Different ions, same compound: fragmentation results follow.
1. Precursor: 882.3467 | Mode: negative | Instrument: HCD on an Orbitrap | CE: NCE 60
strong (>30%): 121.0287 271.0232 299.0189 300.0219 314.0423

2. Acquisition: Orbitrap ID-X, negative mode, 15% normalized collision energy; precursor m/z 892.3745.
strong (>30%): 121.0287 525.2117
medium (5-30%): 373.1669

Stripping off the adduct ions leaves 847.3773 from 882.3467 as [M+Cl]-; 847.3763 from 892.3745 as [M+HCOO]-.
Anyone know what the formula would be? C46H57NO14
Any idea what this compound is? Taxol C
What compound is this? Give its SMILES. CCCCCC(=O)NC(c1ccccc1)C(O)C(=O)OC1CC2(O)C(OC(=O)c3ccccc3)C3C4(OC(C)=O)COC4CC(O)C3(C)C(=O)C(OC(C)=O)C(=C1C)C2(C)C
Genus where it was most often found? Taxus
